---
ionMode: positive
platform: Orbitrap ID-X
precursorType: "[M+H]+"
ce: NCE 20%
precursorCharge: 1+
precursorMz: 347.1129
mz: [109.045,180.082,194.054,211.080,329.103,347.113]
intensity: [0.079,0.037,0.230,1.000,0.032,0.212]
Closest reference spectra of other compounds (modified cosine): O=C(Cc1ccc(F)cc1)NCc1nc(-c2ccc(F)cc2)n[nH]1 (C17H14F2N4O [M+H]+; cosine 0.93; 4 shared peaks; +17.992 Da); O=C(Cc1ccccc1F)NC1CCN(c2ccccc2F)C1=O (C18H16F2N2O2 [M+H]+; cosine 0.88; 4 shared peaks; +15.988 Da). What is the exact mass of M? 346.1053. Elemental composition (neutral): C14H14F4N4O2. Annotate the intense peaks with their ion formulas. 329.103 C14H13F4N4O+, 211.080 C6H10F3N4O+, 194.054 C6H7F3N3O+, 180.082 C10H11FNO+, 109.045 C7H6F+. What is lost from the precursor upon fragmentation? H2O (water) to 329.103. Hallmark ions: 109.045 = fluorobenzyl. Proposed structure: Cn1c(C(F)(F)F)nn(CCNC(=O)Cc2ccc(F)cc2)c1=O.
